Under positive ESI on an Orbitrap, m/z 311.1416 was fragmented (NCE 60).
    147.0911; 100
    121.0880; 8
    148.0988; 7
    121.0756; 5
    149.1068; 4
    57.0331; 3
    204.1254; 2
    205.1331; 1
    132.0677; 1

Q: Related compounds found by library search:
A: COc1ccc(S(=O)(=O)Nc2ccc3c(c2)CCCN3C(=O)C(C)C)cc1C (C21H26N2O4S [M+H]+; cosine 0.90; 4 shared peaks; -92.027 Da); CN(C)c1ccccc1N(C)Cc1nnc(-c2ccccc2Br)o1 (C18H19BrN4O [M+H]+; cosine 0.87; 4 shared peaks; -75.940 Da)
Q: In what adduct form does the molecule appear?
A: [M+H]+
Q: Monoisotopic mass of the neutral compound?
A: 310.1351
Q: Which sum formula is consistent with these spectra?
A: C15H22N2O3S
Q: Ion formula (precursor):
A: C15H23N2O3S+
Q: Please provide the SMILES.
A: CCC(=O)N1CCCc2cc(NS(=O)(=O)C(C)C)ccc21
